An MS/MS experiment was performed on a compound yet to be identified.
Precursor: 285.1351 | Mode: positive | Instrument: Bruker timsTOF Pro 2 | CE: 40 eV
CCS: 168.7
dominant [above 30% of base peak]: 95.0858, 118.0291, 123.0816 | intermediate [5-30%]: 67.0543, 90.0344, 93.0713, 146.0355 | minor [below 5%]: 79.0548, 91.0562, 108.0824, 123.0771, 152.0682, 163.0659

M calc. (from [M+H-H2O]+): 285.1351 + 17.0033 = 302.1384 Da
10 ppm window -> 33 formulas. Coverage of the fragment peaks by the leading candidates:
C10H21F3N4OS -1.4 ppm, 91%
C15H18N4O3 +1.6 ppm, 99%
C12H19FN4O4 -2.1 ppm, 100%
C13H23N2O4P -3.8 ppm, 99%
C9H19N8O2P +5.1 ppm, 99%
Rather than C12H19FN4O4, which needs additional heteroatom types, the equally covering C15H18N4O3 is selected (+1.6 ppm, RDBE 9).
How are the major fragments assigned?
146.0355 C7H4N3O+, loss of C8H13NO
123.0816 C8H11O+, loss of C7H6N4O
118.0291 C7H4NO+, loss of C8H13N3O
95.0858 C7H11+, loss of C8H6N4O2
90.0344 C6H4N+, loss of C9H13N3O2
Observed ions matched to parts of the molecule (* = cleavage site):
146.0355 *C(=O)c1ccc2[nH]nnc2c1
123.0816 *C(=O)C1CCCCC1(*)C
95.0858 *C1CCCCC1(*)C
Result: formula C15H18N4O3, SMILES CC1(NC(=O)c2ccc3[nH]nnc3c2)CCCCC1C(=O)O
